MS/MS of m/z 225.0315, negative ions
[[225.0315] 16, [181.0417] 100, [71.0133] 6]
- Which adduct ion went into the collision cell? [M-H]-
- Formulas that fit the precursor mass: C7H9F3N2OS (0.0 ppm), C11H11ClO3 (-4.0 ppm), C12H6N2O3 (+4.1 ppm); 8 CHNOPSFCl formulas within 5 ppm
- Chemical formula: C11H11ClO3
- What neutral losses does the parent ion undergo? CO2 (carbon dioxide) to 181.0417
- Unsaturation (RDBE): 6
- Can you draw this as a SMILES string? O=C(O)C1CC(O)(c2cccc(Cl)c2)C1
- MS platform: Orbitrap ID-X
- Energy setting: NCE 20
